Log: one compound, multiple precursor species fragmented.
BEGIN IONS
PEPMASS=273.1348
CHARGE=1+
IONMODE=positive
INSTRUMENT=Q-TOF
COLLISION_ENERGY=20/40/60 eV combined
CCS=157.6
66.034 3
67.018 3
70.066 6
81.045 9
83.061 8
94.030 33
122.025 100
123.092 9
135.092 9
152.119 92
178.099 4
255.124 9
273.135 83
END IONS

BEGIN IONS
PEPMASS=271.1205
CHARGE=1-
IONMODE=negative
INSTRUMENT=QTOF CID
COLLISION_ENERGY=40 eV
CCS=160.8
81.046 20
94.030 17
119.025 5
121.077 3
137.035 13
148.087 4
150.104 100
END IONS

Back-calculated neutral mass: 272.1275 from 273.1348 as [M+H]+; 272.1278 from 271.1205 as [M-H]-.
What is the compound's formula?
C14H16N4O2
Main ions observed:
from the [M-H]- precursor, 150.104 C8H12N3-, 137.035 C6H5N2O2-, 119.025 C6H3N2O-, 94.030 C5H4NO-, 81.046 C4H5N2-
Structural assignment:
O=C(c1ccc[nH]c1=O)N1CCCC(c2ccn[nH]2)C1
